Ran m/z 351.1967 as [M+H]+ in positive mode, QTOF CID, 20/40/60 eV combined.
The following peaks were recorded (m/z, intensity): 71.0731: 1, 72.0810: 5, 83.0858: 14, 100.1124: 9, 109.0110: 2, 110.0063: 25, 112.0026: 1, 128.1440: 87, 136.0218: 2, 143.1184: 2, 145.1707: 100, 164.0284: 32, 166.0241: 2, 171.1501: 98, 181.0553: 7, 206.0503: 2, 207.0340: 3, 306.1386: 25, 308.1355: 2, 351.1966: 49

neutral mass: 350.1889
precursor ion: C16H27N6OS+
fragments: 171.1501 C9H19N2O+, 145.1707 C8H21N2+, 128.1440 C8H18N+
formula: C16H26N6OS
rdbe: 7
groups: tertiary amine; urea; thiophene
smiles: CC(C)CC(CN(C)C)NC(=O)NCc1nc(-c2cccs2)n[nH]1
